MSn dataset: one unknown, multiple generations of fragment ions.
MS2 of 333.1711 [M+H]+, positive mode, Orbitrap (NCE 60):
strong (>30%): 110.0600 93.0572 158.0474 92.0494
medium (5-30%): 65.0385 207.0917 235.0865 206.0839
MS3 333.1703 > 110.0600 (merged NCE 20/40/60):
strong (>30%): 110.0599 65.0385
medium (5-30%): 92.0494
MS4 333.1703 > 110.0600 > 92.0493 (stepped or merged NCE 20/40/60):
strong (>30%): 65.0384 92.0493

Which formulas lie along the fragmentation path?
C20H21N4O+ -(C14H13N3)-> C6H8NO+ -(H2O)-> C6H6N+
formula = C20H20N4O
smiles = CCCCc1nnc(-c2cc3ccccc3n2Cc2ccccn2)o1
